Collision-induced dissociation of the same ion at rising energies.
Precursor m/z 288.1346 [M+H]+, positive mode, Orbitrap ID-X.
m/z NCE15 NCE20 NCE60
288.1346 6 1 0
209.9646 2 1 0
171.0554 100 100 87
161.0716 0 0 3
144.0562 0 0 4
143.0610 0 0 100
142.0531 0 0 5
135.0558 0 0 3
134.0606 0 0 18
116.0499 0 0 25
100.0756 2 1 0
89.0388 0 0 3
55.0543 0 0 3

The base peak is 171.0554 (C10H7N2O+) when the collision energy is low and 143.0610 (C9H7N2+) when it is high.
{"formula": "C15H17N3O3", "smiles": "c1cc(-c2ccn[nH]2)ccc1C(=O)NCCCCC(=O)O"}
